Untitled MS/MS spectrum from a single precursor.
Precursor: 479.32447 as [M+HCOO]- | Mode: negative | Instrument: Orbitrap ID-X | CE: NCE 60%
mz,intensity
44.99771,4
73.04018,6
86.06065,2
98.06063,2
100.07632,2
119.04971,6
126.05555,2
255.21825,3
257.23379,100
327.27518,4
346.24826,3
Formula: C24H42N4O3
Name: Philanthotoxin-74
Smiles: CCCC(=O)NC(Cc1ccc(O)cc1)C(=O)NCCCCCCCNCCCCN
